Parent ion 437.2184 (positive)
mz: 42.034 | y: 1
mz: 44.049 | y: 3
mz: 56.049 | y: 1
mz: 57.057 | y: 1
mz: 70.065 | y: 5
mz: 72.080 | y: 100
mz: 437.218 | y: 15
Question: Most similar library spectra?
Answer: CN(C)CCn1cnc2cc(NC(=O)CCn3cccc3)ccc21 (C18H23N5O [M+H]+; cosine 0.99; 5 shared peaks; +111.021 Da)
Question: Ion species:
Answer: [M+H]+
Question: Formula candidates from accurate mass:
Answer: C24H28N4O4 (+0.2 ppm), C24H34ClFN2S (-0.9 ppm), C19H37ClN4OS2 (+3.2 ppm), C16H33Cl2F3N6 (+3.5 ppm); 68 CHNOPSFCl formulas within 5 ppm
Question: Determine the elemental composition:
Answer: C24H28N4O4
Question: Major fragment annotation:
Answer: 72.080 C4H10N+, 70.065 C4H8N+
Question: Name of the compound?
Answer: chroman 1
Question: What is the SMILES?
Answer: COc1ccc2c(c1)CC(C(=O)Nc1ccc(-c3cn[nH]c3)cc1OCCN(C)C)CO2
Question: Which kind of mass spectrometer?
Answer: Orbitrap ID-X
Question: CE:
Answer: NCE 20/30/45/60 merged
